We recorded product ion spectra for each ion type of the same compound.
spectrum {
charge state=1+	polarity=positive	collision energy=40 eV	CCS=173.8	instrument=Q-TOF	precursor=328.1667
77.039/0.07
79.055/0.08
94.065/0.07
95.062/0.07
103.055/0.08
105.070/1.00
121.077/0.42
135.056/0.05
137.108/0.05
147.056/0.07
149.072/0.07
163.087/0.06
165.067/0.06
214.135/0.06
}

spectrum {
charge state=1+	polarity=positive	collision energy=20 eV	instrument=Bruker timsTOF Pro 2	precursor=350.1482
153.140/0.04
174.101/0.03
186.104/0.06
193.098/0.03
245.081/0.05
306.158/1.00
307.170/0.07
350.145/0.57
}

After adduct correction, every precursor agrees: 327.1594 from 328.1667 as [M+H]+, 327.1590 from 350.1482 as [M+Na]+.
{"formula": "C18H21N3O3", "fragments": "from the [M+Na]+ precursor, 306.158 C17H21N3NaO+; 186.104 C11H12N3+", "smiles": "Cn1cc(C2C(C(=O)O)CCC(=O)N2CCc2ccccc2)cn1"}
